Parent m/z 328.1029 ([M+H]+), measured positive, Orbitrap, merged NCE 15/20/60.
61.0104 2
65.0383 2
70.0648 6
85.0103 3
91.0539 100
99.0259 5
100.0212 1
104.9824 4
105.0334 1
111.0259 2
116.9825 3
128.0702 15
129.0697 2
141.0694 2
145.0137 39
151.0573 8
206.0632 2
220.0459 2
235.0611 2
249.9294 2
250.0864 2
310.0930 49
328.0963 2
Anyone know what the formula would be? C15H21NO3S2
Identify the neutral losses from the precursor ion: H2O (water) to 310.0930
Assigned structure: O=C(COCc1ccccc1)NCC1(O)CSCCSC1
